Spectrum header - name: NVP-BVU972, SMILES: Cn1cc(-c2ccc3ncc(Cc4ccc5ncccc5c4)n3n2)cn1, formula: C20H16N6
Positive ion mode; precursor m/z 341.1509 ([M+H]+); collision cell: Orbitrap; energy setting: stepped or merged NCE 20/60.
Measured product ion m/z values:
105.0447 36
115.0542 38
119.0604 21
132.0556 27
141.0574 24
142.0651 999
143.0729 31
144.0556 127
158.0714 35
159.0666 28
166.0653 49
168.0686 21
171.0667 84
181.0763 21
185.0824 75
197.0698 30
211.0857 32
212.0934 236
234.1031 24
341.1509 969
